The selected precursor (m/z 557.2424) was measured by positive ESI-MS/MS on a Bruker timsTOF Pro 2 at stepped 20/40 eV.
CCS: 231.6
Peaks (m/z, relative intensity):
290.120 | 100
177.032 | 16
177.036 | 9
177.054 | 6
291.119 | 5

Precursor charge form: [2M+Na]+. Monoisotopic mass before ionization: 267.1271. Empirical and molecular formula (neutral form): C14H18FNO3. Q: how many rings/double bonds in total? 6. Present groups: carboxylic acid; amide; benzene ring; aryl fluoride. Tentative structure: CCC(C)N(CC(=O)O)C(=O)c1ccc(C)cc1F. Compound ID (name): 2-[N-(butan-2-yl)-1-(2-fluoro-4-methylphenyl)formamido]acetic acid.
